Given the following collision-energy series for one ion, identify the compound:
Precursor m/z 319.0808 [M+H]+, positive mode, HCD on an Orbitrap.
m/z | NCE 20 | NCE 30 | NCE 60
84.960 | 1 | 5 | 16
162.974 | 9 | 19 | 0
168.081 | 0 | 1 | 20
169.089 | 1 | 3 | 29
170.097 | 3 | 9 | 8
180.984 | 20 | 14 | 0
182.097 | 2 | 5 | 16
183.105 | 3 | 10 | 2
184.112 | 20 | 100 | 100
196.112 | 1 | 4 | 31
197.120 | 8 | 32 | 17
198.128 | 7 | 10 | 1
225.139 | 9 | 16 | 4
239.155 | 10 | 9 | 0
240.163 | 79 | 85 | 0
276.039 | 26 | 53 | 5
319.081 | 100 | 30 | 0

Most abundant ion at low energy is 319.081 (C16H20BrN2+); at high energy it is 184.112 (C13H14N+).
Question: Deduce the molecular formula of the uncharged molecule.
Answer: C16H19BrN2
Question: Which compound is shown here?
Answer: Antidepressant agent 1
Question: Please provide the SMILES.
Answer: CCN1CCn2c3c(c4cc(Br)ccc42)CCCC31
